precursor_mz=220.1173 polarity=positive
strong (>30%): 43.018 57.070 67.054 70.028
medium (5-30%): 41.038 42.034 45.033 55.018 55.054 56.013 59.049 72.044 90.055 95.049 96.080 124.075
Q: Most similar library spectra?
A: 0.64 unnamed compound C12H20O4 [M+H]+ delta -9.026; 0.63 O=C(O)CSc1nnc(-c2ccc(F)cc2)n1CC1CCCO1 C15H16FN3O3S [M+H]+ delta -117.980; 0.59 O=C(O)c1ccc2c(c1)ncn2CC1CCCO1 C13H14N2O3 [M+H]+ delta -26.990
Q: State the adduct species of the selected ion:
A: [M+H]+
Q: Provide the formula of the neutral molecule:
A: C9H17NO5
Q: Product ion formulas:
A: 95.049 C6H7O+, 90.055 C3H8NO2+, 70.028 C3H4NO+, 67.054 C5H7+, 57.070 C4H9+, 56.013 C2H2NO+, 55.054 C4H7+, 43.018 C2H3O+
Q: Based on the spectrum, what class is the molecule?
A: Alcohols and polyols
Q: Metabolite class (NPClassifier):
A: Amino acids and Peptides / Small peptides
Q: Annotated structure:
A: CC(C)(CO)C(O)C(=O)NCCC(=O)O
Q: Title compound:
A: pantothenic acid
Q: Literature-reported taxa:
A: Caenorhabditis elegans
Q: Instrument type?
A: Orbitrap ID-X
Q: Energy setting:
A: NCE 60
